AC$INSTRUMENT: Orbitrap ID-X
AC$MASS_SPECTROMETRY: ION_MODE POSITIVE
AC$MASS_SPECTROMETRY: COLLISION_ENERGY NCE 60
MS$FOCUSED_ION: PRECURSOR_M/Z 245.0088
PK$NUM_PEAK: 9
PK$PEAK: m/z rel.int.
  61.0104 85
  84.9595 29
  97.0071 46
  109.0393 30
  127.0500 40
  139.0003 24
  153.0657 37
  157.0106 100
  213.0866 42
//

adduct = [M+Na]+
formula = C10H7ClN2O2
smiles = O=C(O)c1ccn(-c2ccccc2Cl)n1
name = 1-(2-chlorophenyl)-1H-pyrazole-3-carboxylic acid
